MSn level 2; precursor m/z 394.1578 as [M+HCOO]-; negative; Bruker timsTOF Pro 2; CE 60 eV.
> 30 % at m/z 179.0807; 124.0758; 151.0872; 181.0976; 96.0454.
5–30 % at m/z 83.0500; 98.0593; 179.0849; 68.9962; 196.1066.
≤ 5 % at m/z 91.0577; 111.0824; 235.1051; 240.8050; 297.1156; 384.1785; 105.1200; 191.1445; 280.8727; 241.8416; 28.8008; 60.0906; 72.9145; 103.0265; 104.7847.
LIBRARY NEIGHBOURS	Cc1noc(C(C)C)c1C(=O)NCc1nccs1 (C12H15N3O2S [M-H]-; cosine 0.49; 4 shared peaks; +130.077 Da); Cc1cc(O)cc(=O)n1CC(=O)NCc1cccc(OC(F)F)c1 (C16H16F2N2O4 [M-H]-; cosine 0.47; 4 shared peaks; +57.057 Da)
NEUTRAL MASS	349.1613
CANDIDATE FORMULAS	C15H22F3N3O3 (-5.0 ppm), C17H29Cl2NO2 (+5.9 ppm), C10H20FN9O4 (-7.5 ppm); 50 CHNOPSFCl formulas within 10 ppm
FORMULA	C15H22F3N3O3
RDBE	5
SMILES	Cc1noc(C)c1CCCNC(=O)N1CCC(O)(C(F)(F)F)CC1
